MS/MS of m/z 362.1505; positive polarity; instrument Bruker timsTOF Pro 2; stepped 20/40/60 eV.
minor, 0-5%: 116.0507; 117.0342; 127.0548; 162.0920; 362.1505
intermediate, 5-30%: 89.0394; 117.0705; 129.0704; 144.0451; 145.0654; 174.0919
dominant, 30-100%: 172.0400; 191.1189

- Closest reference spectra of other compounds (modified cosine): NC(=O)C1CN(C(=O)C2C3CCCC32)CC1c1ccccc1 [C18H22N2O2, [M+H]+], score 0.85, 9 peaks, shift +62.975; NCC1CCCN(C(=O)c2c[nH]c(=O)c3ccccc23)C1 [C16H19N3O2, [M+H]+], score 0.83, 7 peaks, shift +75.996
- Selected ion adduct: [M+H]+
- What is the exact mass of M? 361.1426
- Possible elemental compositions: C21H19N3O3 (+1.6 ppm), C17H15N9O (+9.0 ppm), C26H19NO (-9.5 ppm); 81 CHNOPSFCl formulas within 10 ppm
- Best-fit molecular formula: C21H19N3O3
- Major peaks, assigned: 191.1189 C11H15N2O+; 174.0919 C11H12NO+; 172.0400 C10H6NO2+; 145.0654 C10H9O+; 129.0704 C10H9+
- Structure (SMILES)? NC(=O)C1CN(C(=O)c2c[nH]c(=O)c3ccccc23)CC1c1ccccc1
- Substance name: rac-(3R,4S)-1-(1-oxo-1,2-dihydroisoquinoline-4-carbonyl)-4-phenylpyrrolidine-3-carboxamide
